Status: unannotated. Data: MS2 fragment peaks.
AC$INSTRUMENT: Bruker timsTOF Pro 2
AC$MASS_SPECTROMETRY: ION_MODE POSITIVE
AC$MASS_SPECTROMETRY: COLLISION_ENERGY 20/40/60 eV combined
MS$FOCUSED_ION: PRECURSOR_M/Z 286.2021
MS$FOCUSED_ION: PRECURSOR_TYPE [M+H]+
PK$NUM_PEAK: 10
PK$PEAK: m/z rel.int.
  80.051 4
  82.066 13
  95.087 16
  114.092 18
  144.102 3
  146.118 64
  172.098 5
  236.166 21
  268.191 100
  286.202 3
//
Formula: C15H27NO4
Smiles: C1CCC(O)(CC(=O)N2CC(OC)CC2COC)CC1
Name: 2-(1-hydroxycyclohexyl)-1-[(2S,4R)-4-methoxy-2-(methoxymethyl)pyrrolidin-1-yl]ethan-1-one
